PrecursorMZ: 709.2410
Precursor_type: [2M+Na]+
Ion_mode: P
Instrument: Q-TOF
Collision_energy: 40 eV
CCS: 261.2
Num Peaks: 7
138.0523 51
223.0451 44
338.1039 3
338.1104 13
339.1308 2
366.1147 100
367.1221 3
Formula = C14H16F3N5O2
Smiles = CCC(CO)NC(=O)Nc1cn(-c2ccccc2C(F)(F)F)nn1
